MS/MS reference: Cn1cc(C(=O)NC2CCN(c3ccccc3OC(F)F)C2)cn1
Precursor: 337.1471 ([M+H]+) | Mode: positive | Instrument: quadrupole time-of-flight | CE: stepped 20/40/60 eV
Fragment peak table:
109.0405   100%, 172.0758   12% "C11H10NO+", 178.0981   4%, 212.0888   6% "C11H12F2NO+", 297.1353   3% "C16H17N4O2+", 337.1482   43% "C16H19F2N4O2+"
CCS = 175.0
